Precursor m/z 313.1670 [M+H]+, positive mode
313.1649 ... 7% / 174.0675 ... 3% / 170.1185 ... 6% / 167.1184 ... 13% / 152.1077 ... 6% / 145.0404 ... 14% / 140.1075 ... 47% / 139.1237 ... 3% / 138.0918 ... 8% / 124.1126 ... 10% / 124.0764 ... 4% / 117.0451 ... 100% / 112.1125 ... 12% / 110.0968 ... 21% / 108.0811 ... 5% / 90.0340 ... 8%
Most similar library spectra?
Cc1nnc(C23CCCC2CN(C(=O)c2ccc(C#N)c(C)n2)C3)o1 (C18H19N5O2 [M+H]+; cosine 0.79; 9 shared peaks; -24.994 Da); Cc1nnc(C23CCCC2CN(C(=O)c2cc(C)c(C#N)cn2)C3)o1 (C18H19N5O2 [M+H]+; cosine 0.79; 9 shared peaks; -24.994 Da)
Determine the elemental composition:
C17H20N4O2
Can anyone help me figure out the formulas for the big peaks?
167.1184 C9H15N2O+, 145.0404 C8H5N2O+, 140.1075 C8H14NO+, 117.0451 C7H5N2+, 110.0968 C7H12N+
Suggested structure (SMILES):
c1cc(C(=O)N2CCC3(CCCN(C)C3=O)C2)nc(C)c1C#N
Instrument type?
Bruker timsTOF Pro 2
Which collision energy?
40 eV
Collision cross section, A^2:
172.4
